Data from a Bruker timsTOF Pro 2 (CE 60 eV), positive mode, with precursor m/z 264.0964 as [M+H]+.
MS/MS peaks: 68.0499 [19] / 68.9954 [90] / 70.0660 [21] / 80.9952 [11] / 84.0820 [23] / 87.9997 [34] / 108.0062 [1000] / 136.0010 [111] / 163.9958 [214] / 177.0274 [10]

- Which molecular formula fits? C10H12F3N3O2
- Tentative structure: CN(C(=O)c1coc(C(F)(F)F)n1)C1CC(N)C1
